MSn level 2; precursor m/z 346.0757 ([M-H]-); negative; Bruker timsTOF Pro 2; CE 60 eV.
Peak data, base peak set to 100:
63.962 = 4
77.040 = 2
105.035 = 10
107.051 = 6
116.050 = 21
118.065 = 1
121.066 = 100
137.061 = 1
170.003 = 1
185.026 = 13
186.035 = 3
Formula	C17H17NO5S
Groups	carboxylic acid; methoxy; aniline nitrogen; sulfonamide; benzene ring
Smiles	COCc1ccc(S(=O)(=O)N2c3ccccc3CC2C(=O)O)cc1
